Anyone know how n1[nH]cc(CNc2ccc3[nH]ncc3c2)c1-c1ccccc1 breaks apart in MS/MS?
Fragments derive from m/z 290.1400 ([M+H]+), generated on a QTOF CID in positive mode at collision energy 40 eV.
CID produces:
- Tall: 130.065 157.076
- Medium: 79.042 90.035 103.054 107.061 117.058 118.066 134.071 140.047 145.074 146.071 147.076
